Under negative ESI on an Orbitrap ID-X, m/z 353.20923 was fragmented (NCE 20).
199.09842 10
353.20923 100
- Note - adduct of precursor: [M-H]-
- Top-ranked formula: C19H26N6O
- Annotation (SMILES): CCc1cc(NC2CCN(CC(=O)NC)CC2)nc(-c2ccncc2)n1
